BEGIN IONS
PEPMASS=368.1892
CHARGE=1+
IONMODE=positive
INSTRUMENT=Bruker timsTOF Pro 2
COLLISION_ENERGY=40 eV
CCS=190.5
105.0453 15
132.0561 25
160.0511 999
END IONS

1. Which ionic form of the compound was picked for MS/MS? [M+H]+
2. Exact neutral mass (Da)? 367.1808
3. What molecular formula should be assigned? C20H22FN5O
4. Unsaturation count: 12
5. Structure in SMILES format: Cc1ccn2ncc(C(=O)N3CCN(Cc4ccc(F)cc4)CC3C)c2n1
